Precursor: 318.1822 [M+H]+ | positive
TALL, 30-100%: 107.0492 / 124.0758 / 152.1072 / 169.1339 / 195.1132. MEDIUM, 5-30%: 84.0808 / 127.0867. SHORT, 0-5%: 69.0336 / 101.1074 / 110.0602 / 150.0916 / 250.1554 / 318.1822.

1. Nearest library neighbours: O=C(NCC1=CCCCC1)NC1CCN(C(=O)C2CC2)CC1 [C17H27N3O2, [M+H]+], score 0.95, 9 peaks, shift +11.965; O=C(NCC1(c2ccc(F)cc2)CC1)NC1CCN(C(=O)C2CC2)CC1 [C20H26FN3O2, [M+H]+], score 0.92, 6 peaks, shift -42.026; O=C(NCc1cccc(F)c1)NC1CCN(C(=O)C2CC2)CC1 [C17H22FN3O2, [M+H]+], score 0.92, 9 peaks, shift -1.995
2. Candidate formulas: C14H24FN3O4 (-0.5 ppm), C9H25ClFN7O2 (+2.2 ppm), C16H28ClNO3 (-2.7 ppm), C17H23N3O3 (+3.1 ppm), C15H25F2N3S (+3.8 ppm); 11 CHNOPSFCl formulas within 5 ppm
3. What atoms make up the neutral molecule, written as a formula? C17H23N3O3
4. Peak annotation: 195.1132 C10H15N2O2+; 169.1339 C9H17N2O+; 152.1072 C9H14NO+; 124.0758 C7H10NO+; 107.0492 C7H7O+
5. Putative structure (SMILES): O=C(NCc1cccc(O)c1)NC1CCN(C(=O)C2CC2)CC1
6. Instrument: Orbitrap ID-X
7. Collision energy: NCE 20%
